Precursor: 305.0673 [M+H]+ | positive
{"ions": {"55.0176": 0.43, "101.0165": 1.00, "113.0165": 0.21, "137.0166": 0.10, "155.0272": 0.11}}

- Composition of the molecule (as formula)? C11H11F3N4OS
- What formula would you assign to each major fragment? 155.0272 C6H7N2OS+, 137.0166 C6H5N2S+, 113.0165 C4H5N2S+, 101.0165 C3H5N2S+, 55.0176 C3H3O+
- Identify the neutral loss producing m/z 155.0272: C5H5F3N2
- Degrees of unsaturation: 7
- Please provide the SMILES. Cc1cc(C(F)(F)F)nn1CCC(=O)Nc1nccs1
- Instrument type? Orbitrap ID-X
- Which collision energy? 60% (normalized)
